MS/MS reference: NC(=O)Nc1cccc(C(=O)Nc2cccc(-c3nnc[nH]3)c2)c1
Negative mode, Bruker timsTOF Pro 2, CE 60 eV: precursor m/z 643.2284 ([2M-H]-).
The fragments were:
#MZ	I %	Ion
278.1055	100	C15H12N5O-
304.0847	40	C16H10N5O2-
185.0450	17	C9H5N4O-
Ion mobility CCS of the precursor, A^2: 241.9
